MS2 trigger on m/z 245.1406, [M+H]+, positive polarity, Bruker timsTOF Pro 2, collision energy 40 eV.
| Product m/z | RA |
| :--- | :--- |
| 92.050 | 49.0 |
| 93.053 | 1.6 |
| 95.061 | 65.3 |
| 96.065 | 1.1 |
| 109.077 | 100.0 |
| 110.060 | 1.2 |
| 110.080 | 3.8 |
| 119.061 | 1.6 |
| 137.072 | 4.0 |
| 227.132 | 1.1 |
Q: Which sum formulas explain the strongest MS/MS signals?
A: 137.072 C7H9N2O+, 109.077 C6H9N2+, 95.061 C5H7N2+, 92.050 C6H6N+
Q: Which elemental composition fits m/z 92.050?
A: C6H6N+
Q: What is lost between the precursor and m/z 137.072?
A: C6H8N2
Q: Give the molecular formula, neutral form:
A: C13H16N4O
Q: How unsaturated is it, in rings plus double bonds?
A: 8
Q: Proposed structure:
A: Cc1cccnc1NC(=O)CCc1cnn(C)c1
